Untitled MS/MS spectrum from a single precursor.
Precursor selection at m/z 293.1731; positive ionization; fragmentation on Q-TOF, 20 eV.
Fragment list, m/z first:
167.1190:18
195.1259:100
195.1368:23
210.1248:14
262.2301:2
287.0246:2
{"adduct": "[M+H]+", "neutral_mass": "292.1648", "fragments": "210.1248 C10H16N3O2+, 195.1259 C9H15N4O+", "formula": "C13H20N6O2", "smiles": "C1(OC)CC(c2nc(C)n[nH]2)N(Cc2noc(CC)n2)C1", "name": "5-ethyl-3-{[(2S,4R)-4-methoxy-2-(3-methyl-1H-1,2,4-triazol-5-yl)pyrrolidin-1-yl]methyl}-1,2,4-oxadiazole"}
